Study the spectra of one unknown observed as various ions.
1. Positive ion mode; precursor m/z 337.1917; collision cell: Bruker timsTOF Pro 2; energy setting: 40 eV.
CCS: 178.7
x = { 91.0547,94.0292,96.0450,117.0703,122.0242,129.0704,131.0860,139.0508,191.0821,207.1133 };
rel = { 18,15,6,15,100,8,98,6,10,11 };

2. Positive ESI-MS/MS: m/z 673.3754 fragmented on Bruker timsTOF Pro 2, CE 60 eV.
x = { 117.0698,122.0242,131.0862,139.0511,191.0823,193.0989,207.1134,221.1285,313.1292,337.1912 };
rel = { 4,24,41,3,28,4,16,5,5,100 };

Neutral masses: 336.1844 from 337.1917 as [M+H]+; 336.1841 from 673.3754 as [2M+H]+.
Q: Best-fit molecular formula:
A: C21H24N2O2
Q: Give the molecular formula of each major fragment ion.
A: from the [2M+H]+ precursor, 337.1912 C21H25N2O2+; 207.1134 C11H15N2O2+; 191.0823 C10H11N2O2+; 131.0862 C10H11+; 122.0242 C6H4NO2+
Q: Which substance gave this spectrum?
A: 4-{2-[(1,2,3,4-tetrahydronaphthalen-1-yl)methyl]pyrrolidine-1-carbonyl}-1,2-dihydropyridin-2-one
Q: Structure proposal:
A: O=C(c1cc[nH]c(=O)c1)N1CCCC1CC1CCCc2ccccc21
